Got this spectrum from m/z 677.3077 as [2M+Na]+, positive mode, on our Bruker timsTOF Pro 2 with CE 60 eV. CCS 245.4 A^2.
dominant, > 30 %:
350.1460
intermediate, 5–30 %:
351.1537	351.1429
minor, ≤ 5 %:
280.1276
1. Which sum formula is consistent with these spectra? C18H21N3O3
2. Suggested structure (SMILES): O=C(C1COc2ccccc21)N1CCCC(c2noc(CC)n2)C1
